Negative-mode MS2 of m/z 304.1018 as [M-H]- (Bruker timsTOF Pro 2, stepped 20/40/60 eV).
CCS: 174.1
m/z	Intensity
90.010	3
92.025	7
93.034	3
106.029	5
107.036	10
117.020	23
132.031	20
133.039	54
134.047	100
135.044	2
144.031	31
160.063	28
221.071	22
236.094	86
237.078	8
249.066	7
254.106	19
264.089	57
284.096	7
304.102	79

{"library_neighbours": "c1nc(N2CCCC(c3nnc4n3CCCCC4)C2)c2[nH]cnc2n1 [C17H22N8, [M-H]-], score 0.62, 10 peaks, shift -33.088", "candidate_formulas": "C8H21ClFN5O2S (+0.7 ppm), C14H13F2N5O (+0.9 ppm), C16H19NO3S (+1.7 ppm); 37 CHNOPSFCl formulas within 10 ppm", "formula": "C14H13F2N5O", "fragments": "264.089 C14H10N5O-; 236.094 C13H10N5-; 160.063 C7H6N5-; 144.031 C6H2N5-; 134.047 C5H4N5-", "diagnostic_ions": "134.047 = deprotonated adenine", "smiles": "c12ncnc(NC(C)c3ccccc3OC(F)F)c1[nH]cn2", "name": "N-{1-[2-(difluoromethoxy)phenyl]ethyl}-7H-purin-6-amine"}
